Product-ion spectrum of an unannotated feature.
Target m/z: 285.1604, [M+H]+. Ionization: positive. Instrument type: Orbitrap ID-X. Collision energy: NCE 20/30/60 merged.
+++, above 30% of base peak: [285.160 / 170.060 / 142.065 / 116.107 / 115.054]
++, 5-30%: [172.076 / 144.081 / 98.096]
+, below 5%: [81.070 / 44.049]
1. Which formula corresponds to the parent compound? C17H20N2O2
2. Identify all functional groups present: amide; alcohol; benzene ring; pyridine; piperidine
3. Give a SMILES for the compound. Cc1c(C(=O)N2CCCCC2CO)cnc2ccccc12
